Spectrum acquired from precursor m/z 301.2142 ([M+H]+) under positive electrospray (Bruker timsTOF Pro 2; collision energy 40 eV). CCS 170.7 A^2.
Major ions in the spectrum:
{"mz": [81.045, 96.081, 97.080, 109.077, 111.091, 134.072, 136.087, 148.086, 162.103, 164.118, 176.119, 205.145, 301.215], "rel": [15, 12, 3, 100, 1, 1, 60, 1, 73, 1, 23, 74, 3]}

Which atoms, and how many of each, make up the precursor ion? C16H25N6+
Assign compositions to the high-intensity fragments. 205.145 C11H17N4+, 176.119 C10H14N3+, 162.103 C9H12N3+, 136.087 C7H10N3+, 109.077 C6H9N2+
From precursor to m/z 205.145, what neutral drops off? C5H8N2
Assigned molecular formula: C16H24N6
Tentative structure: CCn1ccnc1CN1CCCC(c2nnc3n2CCC3)C1
Compound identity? 1-[(1-ethyl-1H-imidazol-2-yl)methyl]-3-{5H,6H,7H-pyrrolo[2,1-c][1,2,4]triazol-3-yl}piperidine
